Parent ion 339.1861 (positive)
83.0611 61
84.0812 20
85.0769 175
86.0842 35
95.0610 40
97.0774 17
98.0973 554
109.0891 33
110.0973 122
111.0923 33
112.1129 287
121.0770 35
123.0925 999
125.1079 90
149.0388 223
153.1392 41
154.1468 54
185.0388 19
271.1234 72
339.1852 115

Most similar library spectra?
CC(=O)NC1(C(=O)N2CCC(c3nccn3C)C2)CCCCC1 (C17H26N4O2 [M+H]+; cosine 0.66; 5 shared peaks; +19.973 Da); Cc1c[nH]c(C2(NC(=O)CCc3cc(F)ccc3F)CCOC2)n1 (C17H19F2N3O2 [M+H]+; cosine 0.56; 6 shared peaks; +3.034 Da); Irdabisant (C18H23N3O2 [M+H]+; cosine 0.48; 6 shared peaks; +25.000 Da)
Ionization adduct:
[M+H]+
Neutral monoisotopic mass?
338.1776
Molecular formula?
C16H26N4O2S
Does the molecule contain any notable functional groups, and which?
tertiary amine, sulfonamide, piperazine, pyrazole
Assigned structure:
Cn1nc2c(c1S(=O)(=O)N1CCN(C3CCCC3)CC1)CCC2
Instrument:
Bruker timsTOF Pro 2
Which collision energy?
40 eV
Collision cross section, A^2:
179.5
